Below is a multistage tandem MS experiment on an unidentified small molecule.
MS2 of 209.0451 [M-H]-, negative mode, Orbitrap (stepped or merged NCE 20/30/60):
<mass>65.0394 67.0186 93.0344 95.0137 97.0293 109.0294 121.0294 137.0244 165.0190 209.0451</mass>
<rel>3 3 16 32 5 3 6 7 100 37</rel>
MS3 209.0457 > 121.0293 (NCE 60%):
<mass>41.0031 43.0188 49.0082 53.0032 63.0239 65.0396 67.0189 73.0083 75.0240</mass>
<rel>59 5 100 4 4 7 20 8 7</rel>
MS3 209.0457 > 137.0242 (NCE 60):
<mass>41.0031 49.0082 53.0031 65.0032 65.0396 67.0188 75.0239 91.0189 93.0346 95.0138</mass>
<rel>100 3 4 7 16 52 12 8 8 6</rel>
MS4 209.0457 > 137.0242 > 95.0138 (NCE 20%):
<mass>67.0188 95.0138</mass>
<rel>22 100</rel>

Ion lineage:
C10H9O5- -(C3H4O3)-> C7H5O2-
C10H9O5- -(C3H4O2)-> C7H5O3- -(C2H2O)-> C5H3O2-
{"formula": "C10H10O5", "class": "Benzenoids > Benzene and substituted derivatives > Benzoic acids and derivatives", "smiles": "CC1OC(=O)c2c(O)cc(O)cc2C1O"}
